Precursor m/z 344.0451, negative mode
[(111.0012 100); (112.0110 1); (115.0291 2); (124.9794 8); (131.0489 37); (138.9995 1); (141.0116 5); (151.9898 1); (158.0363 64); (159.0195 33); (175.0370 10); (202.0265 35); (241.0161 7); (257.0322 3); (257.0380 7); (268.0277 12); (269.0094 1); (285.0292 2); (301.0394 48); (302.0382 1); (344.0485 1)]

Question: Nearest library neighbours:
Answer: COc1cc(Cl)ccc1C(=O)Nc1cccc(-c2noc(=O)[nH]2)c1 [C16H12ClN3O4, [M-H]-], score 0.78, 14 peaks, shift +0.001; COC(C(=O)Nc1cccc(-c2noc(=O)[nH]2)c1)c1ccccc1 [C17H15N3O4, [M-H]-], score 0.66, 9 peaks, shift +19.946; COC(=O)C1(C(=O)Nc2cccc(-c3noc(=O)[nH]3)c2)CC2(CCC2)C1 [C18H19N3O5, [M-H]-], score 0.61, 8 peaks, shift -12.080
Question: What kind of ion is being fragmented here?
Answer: [M-H]-
Question: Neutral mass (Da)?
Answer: 345.0516
Question: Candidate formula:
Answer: C16H12ClN3O4
Question: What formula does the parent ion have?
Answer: C16H11ClN3O4-
Question: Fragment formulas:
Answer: 268.0277 C14H7ClN3O-, 202.0265 C9H4N3O3-, 159.0195 C8H3N2O2-, 158.0363 C8H4N3O-, 141.0116 C7H6ClO-, 124.9794 C6H2ClO-, 111.0012 C6H4Cl-
Question: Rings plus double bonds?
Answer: 12
Question: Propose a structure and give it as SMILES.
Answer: COc1ccc(Cl)cc1C(=O)Nc1cccc(-c2noc(=O)[nH]2)c1
Question: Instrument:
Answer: Bruker timsTOF Pro 2
Question: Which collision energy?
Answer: 40 eV
Question: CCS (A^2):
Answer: 184.4
